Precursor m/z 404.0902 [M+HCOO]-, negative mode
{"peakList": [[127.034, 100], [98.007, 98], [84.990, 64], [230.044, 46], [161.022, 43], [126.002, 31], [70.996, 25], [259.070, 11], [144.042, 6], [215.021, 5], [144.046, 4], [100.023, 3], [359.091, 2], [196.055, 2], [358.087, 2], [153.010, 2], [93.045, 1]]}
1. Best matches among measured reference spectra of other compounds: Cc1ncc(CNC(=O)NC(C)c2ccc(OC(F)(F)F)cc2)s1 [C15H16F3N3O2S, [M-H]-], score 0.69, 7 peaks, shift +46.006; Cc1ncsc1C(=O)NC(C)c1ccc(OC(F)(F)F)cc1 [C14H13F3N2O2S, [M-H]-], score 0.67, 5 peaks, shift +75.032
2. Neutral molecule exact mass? 359.0915
3. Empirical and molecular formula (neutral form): C15H16F3N3O2S
4. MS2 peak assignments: 230.044 C10H7F3NO2-; 161.022 C7H4F3O-; 127.034 C5H7N2S-; 98.007 C4H4NS-; 84.990 CF3O-
5. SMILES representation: c1(CNC(=O)NC(C)c2ccc(OC(F)(F)F)cc2)scnc1C
6. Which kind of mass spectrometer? Bruker timsTOF Pro 2
7. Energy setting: 40 eV
8. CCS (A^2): 191.5
